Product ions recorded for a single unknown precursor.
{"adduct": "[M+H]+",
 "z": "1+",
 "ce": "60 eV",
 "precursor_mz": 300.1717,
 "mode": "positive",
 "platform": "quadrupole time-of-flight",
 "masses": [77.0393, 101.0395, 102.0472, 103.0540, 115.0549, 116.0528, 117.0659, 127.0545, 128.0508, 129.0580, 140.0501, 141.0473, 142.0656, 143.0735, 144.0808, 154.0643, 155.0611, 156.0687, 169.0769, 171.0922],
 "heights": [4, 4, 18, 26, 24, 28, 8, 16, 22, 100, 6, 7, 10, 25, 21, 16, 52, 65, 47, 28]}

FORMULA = C17H21N3O2
SMILES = C1CCC(CO)N1C(=O)c1cc(N(C)C)c2ccccc2n1
NAME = [(2S)-1-[4-(dimethylamino)quinoline-2-carbonyl]pyrrolidin-2-yl]methanol
